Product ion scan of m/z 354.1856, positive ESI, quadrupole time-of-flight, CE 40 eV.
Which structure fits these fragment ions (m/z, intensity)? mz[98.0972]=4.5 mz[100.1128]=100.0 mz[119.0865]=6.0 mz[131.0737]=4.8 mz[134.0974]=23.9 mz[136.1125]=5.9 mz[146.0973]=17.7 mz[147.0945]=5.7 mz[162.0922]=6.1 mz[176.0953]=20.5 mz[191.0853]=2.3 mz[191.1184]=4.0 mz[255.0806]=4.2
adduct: [M+H]+
neutral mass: 353.1773
precursor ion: C17H28N3O3S+
fragments: 176.0953 C10H12N2O+, 134.0974 C9H12N+, 100.1128 C6H14N+
formula: C17H27N3O3S
rdbe: 6
groups: amide; sulfonamide; benzene ring; piperidine
smiles: Cc1cc(C)c(NC(=O)CNS(=O)(=O)N2CCC(C)CC2)c(C)c1
